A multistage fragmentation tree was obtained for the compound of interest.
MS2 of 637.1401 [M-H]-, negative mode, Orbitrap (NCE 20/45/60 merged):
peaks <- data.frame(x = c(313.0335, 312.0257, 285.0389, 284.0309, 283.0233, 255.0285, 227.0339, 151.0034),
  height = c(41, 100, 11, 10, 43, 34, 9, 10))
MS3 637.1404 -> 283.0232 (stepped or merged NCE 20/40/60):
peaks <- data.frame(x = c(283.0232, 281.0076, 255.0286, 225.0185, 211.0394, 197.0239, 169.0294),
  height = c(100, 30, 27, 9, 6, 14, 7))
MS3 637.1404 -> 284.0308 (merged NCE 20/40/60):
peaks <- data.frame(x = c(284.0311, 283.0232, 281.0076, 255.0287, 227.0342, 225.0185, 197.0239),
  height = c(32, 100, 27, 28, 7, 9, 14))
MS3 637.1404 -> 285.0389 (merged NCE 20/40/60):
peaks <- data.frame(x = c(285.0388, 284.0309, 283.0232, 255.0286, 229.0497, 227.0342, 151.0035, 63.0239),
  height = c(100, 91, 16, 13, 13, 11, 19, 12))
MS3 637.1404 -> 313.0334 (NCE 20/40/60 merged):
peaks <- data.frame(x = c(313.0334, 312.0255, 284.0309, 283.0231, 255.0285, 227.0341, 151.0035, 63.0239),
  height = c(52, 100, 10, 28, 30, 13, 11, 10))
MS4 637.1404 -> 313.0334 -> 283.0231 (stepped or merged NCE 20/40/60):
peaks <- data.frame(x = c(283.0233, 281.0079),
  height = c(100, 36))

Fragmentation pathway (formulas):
C28H29O17- -(C13H22O11)-> C15H7O6-
C28H29O17- -(C13H21O11)-> C15H8O6-
C28H29O17- -(C13H20O11)-> C15H9O6-
C28H29O17- -(C12H20O10)-> C16H9O7- -(CH2O)-> C15H7O6-
Write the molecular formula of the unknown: C28H30O17. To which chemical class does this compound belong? Flavonoids / Flavonoid glycosides. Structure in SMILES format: O=c1c(OC2OC(CO)C(O)C(O)C2OC2OC(CO)C(O)C(O)C2O)c(-c2ccc(O)cc2)oc2cc3c(c(O)c12)OCO3.
